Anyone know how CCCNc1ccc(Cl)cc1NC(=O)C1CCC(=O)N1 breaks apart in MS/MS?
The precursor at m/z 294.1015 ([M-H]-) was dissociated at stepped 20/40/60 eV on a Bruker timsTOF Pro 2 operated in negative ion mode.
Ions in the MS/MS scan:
82.0292; 14.1 [C4H4NO-] | 151.0067; 56.0 [C7H4ClN2-] | 167.0015; 12.0 [C7H4ClN2O-] | 183.0693; 9.6 [C9H12ClN2-] | 193.0537; 17.4 [C10H10ClN2-] | 234.0436; 39.0 [C11H9ClN3O-] | 276.0908; 34.2 [C14H15ClN3O-] | 294.1007; 100.0 [C14H17ClN3O2-]
CCS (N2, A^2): 181.5
